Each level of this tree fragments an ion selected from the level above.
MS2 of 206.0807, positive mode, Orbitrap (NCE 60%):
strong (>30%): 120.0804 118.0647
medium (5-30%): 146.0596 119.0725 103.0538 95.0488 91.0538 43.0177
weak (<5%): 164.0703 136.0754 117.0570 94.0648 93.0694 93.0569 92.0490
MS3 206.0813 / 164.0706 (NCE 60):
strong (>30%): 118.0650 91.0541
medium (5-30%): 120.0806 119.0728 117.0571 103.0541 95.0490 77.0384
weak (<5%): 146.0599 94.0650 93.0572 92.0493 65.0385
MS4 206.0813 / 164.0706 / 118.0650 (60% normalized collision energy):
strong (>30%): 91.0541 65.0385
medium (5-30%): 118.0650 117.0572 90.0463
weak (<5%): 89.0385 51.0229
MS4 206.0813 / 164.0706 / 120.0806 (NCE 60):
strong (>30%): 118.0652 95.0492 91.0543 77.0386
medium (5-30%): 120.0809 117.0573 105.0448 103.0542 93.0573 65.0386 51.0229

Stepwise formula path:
C11H12NO3+, minus C2H2O gives C9H10NO2+, minus CH2O2 gives C8H8N+
C11H12NO3+, minus C2H2O gives C9H10NO2+, minus CO2 gives C8H10N+
{"adduct": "[M+H]+", "formula": "C11H11NO3", "smiles": "CC(=O)N1CCc2cc(C(=O)O)ccc21"}
